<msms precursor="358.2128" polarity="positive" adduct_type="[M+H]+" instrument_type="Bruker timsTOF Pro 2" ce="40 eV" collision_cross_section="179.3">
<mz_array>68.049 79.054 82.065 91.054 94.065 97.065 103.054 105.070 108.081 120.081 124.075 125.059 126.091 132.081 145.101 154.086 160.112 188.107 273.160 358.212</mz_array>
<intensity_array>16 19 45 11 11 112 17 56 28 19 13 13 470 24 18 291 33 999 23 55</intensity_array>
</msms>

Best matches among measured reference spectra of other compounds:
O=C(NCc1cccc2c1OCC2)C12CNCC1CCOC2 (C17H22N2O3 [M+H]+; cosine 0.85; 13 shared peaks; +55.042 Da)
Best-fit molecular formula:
C20H27N3O3
Identify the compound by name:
rac-(3aR,7aR)-N-({4-[(2-oxopyrrolidin-1-yl)methyl]phenyl}methyl)-octahydropyrano[3,4-c]pyrrole-7a-carboxamide
SMILES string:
O=C1CCCN1Cc1ccc(CNC(=O)C23CCOCC2CNC3)cc1
